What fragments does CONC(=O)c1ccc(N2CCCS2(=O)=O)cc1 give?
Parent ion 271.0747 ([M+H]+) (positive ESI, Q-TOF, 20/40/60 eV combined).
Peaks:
77.039:7[C6H5+] 91.042:9[C6H5N+] 92.050:7[C6H6N+] 104.050:12[C7H6N+] 106.065:6[C7H8N+] 119.061:29[C7H7N2+] 132.045:59[C8H6NO+] 147.055:16[C8H7N2O+] 147.093:14[C9H11N2+] 148.064:14[C8H8N2O+] 163.087:6[C9H11N2O+] 173.071:9[C10H9N2O+] 211.054:100[C9H11N2O2S+] 224.038:45[C10H10NO3S+] 240.057:72[C10H12N2O3S+] 271.076:43[C11H15N2O4S+]
